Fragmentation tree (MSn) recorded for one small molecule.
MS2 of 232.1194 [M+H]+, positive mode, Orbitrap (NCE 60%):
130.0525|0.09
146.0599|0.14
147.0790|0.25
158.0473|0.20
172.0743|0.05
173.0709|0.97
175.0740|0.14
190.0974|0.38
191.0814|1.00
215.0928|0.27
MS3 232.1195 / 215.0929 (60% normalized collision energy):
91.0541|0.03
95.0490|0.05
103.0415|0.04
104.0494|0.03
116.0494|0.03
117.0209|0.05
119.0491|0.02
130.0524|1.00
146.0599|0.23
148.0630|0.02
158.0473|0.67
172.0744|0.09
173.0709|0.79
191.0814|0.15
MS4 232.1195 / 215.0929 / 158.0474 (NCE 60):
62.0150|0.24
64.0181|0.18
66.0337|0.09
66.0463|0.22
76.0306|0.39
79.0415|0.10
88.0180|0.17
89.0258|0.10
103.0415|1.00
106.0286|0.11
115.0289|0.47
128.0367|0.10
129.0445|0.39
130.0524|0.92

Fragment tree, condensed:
C11H14N5O+, minus H3N gives C11H11N4O+, minus C2H5N2 gives C9H6N2O+
What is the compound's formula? C11H13N5O
Structure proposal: COc1ccc2c(C)nc(N=C(N)N)nc2c1
Assigned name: MPO-IN-28
